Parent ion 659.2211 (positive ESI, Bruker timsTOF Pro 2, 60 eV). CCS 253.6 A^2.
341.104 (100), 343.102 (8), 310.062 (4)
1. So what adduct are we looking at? [2M+Na]+
2. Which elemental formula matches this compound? C15H18N4O2S
3. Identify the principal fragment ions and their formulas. 341.104 C15H18N4NaO2S+, 310.062 C14H13N3NaO2S+
4. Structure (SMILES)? c1(C(=O)Nc2cccc(NC(=O)NC)c2)cnc(CCC)s1
